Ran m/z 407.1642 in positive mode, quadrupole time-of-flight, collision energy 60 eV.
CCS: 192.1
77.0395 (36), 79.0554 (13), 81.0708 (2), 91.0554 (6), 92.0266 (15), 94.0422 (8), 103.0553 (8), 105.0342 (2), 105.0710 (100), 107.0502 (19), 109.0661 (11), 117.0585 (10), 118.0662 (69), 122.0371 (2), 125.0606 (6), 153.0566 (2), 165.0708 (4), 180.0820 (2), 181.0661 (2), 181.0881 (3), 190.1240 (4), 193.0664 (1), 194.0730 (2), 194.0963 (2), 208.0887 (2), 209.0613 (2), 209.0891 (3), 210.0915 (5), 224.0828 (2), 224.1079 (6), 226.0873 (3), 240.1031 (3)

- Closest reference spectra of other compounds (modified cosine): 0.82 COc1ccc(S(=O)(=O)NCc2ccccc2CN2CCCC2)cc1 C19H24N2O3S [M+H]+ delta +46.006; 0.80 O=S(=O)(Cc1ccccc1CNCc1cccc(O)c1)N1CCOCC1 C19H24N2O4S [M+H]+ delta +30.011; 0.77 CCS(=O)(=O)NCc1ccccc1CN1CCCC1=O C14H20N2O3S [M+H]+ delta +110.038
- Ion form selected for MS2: [M+H]+
- Composition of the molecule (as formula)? C20H26N2O5S
- What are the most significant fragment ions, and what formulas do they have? 118.0662 C8H8N+; 105.0710 C8H9+; 77.0395 C6H5+
- Peaks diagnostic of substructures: 91.0554 = benzyl/tropylium, 77.0395 = phenyl
- What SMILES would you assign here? COc1ccc(OC)c(S(=O)(=O)NCc2ccccc2CN2CCC(O)C2)c1
